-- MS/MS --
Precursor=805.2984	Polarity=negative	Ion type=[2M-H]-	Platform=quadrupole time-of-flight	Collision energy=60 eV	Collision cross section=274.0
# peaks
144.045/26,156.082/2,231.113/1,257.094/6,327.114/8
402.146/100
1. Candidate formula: C23H21N3O4
2. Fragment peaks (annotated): 402.146 C23H20N3O4-, 327.114 C21H15N2O2-, 144.045 C9H6NO-
3. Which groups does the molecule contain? amide, lactam, benzene ring, pyridine, morpholine
4. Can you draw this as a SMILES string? O=C1COCC(CC2CN(C(=O)c3c[nH]c(=O)c4ccccc34)c3ccccc32)N1
